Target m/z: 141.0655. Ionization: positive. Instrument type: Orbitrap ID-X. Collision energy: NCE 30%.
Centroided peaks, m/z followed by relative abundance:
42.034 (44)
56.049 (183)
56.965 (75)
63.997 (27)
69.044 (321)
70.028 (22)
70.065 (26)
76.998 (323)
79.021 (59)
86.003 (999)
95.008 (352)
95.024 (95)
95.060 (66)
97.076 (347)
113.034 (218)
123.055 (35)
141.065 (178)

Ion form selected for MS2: [M+H]+. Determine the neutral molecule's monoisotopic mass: 140.0586. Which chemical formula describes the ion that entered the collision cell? C6H9N2O2+. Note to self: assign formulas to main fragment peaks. 113.034 C4H5N2O2+, 97.076 C5H9N2+, 95.060 C5H7N2+, 95.024 C4H3N2O+, 69.044 C3H5N2+. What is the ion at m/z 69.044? C3H5N2+. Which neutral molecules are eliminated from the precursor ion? C2H4 (ethylene) to 113.034; CO2 (carbon dioxide) to 97.076; CH2O2 (formic acid (or H2O + CO)) to 95.060. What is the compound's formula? C6H8N2O2. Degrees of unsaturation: 4. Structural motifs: carboxylic acid, pyrazole. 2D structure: CCn1cc(C(=O)O)cn1.
